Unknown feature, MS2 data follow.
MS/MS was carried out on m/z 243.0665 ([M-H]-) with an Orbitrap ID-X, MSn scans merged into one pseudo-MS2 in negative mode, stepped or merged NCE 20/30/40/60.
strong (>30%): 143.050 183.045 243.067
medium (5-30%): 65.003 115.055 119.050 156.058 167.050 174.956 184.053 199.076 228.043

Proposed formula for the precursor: C14H11O4-
Annotate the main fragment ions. 199.076 C13H11O2-; 183.045 C12H7O2-; 119.050 C8H7O-
Annotation, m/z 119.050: C8H7O-
The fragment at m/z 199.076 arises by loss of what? CO2
Best-fit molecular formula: C14H12O4
Degree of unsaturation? 9
What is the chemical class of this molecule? Phenylpropanoids and polyketides > Kavalactones
Classify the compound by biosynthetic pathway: Shikimates and Phenylpropanoids; Styrylpyrones; Kavalactones and derivatives
Structure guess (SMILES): COc1cc(C=Cc2ccc(O)cc2)oc(=O)c1
Compound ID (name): 6-[2-(4-Hydroxyphenyl)ethenyl]-4-methoxypyran-2-one
